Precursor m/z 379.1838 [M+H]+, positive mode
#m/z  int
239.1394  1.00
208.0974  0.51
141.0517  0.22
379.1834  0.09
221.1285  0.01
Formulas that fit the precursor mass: C20H24F2N2O3 (+2.7 ppm), C16H23FN8S (+3.9 ppm), C20H24F6 (-4.5 ppm), C23H23FN2O2 (+5.7 ppm); 81 CHNOPSFCl formulas within 10 ppm. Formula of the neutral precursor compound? C20H24F2N2O3. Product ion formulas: 239.1394 C12H19N2O3+; 208.0974 C11H14NO3+; 141.0517 C8H7F2+. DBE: 9. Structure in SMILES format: CC(c1ccc(F)c(F)c1)N(C)C(=O)CCN1C(=O)C2CCCCC2C1=O. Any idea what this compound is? N-[1-(3,4-difluorophenyl)ethyl]-3-(1,3-dioxo-octahydro-1H-isoindol-2-yl)-N-methylpropanamide. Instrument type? Bruker timsTOF Pro 2. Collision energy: 20 eV. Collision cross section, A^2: 190.9.
